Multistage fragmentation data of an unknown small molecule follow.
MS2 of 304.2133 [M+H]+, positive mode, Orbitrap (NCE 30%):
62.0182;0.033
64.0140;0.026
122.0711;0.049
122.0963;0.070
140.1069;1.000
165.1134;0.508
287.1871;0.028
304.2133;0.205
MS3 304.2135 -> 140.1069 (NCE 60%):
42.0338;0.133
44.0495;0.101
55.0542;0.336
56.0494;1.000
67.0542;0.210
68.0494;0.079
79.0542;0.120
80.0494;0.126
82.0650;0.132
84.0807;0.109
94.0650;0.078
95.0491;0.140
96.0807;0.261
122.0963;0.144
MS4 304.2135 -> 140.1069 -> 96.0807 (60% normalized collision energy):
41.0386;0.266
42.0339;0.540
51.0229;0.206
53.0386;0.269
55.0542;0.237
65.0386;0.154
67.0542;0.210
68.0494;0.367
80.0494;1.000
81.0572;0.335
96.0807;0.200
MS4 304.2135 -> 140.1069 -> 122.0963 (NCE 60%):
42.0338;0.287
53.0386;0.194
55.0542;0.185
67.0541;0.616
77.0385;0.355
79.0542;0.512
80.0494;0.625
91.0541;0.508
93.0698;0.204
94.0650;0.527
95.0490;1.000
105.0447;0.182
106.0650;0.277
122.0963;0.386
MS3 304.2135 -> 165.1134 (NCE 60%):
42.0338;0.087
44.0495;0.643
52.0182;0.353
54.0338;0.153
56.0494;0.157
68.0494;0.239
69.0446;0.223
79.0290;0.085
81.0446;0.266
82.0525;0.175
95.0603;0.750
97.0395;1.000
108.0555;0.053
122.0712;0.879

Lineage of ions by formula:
C16H26N5O+ -(C8H12N4)-> C8H14NO+ -(C2H4O)-> C6H10N+
C16H26N5O+ -(C8H12N4)-> C8H14NO+ -(H2O)-> C8H12N+
C16H26N5O+ -(C8H13NO)-> C8H13N4+
Based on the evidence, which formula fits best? C16H25N5O. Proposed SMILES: O=C(CCC1CCNCC1)N1CCN(c2cnccn2)CC1.
